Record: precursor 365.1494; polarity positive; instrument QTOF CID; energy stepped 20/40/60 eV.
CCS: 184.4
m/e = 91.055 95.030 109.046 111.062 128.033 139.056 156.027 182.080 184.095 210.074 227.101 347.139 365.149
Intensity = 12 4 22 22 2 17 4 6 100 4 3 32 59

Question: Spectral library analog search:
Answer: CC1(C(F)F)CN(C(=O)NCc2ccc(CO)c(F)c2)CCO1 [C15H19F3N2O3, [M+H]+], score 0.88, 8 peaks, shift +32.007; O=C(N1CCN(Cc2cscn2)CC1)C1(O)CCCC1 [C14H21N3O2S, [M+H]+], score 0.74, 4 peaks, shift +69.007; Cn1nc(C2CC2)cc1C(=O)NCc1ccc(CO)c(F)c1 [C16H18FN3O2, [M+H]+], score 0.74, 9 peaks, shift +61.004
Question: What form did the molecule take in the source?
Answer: [M+H]+
Question: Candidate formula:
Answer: C16H20F4N2O3
Question: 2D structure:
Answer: CC1(C)CN(C(=O)NCc2ccc(CO)c(F)c2)CC(C(F)(F)F)O1
Question: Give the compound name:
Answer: N-{[3-fluoro-4-(hydroxymethyl)phenyl]methyl}-2,2-dimethyl-6-(trifluoromethyl)morpholine-4-carboxamide
